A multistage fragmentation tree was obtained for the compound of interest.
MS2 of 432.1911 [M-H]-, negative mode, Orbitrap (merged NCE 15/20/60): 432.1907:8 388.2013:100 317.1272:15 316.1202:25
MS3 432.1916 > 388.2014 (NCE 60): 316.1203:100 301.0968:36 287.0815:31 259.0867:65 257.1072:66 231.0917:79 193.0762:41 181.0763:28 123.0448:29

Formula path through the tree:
C25H26N3O4- -(CO2)-> C24H26N3O2-
formula: C25H27N3O4
smiles: CCC1(O)C(=O)OCc2c1cc1n(c2=O)Cc2c-1nc1ccccc1c2CCNC(C)C
name: Belotecan
